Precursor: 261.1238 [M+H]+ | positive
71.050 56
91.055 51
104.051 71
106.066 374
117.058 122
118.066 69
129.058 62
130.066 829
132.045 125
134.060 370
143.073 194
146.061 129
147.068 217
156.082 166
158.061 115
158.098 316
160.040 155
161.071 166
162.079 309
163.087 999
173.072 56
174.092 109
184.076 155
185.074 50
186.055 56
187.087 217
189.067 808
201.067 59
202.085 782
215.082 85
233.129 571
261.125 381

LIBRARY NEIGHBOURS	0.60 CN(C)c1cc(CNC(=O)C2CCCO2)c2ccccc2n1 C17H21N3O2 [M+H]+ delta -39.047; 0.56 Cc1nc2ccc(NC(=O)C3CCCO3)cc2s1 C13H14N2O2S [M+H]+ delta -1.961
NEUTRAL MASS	260.1161
FORMULA	C14H16N2O3
FRAGMENTS	233.129 C13H17N2O2+, 202.085 C12H12NO2+, 189.067 C10H9N2O2+, 163.087 C9H11N2O+, 130.066 C9H8N+
SMILES	CN1Cc2c(NC(=O)C3CCCO3)cccc2C1=O
INSTRUMENT	Bruker timsTOF Pro 2
COLLISION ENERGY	40 eV
CCS	161.0
